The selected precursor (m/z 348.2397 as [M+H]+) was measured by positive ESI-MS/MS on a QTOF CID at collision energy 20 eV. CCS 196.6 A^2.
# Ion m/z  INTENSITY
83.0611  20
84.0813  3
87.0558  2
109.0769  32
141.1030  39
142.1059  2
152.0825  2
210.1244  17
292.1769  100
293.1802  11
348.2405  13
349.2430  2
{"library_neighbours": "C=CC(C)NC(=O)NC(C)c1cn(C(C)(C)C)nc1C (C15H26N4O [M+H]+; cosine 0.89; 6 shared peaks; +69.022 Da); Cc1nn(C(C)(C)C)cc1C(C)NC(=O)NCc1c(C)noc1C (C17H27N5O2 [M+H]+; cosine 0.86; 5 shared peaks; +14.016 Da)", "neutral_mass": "347.2321", "formula": "C18H29N5O2", "precursor_ion": "C18H30N5O2+", "fragments": "292.1769 C14H22N5O2+, 141.1030 C7H13N2O+, 109.0769 C6H9N2+", "rdbe": "7", "smiles": "Cc1nn(C(C)(C)C)cc1C(C)NC(=O)N1CC(=O)N(CC2CC2)C1"}
